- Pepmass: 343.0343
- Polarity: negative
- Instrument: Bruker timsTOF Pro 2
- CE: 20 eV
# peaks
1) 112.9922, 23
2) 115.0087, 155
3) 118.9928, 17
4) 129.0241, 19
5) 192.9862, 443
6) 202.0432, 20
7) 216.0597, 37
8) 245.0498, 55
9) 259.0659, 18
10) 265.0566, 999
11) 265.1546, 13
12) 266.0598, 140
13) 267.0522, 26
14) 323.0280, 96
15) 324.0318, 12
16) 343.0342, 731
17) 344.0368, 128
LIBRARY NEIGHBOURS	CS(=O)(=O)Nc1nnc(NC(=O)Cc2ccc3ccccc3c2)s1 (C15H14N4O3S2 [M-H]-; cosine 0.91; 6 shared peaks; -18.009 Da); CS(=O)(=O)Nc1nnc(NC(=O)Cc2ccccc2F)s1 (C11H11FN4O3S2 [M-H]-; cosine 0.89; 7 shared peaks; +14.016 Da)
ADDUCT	[M-H]-
FORMULA	C12H13FN4O3S2
FRAGMENTS	323.0280 C12H11N4O3S2-, 265.0566 C11H10FN4OS-, 245.0498 C11H9N4OS-, 192.9862 C3H5N4O2S2-, 115.0087 C2H3N4S-
NEUTRAL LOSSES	FH (hydrogen fluoride) to 323.0280
SMILES	S(C)(=O)(=O)Nc1nnc(NC(=O)C(C)c2ccccc2F)s1
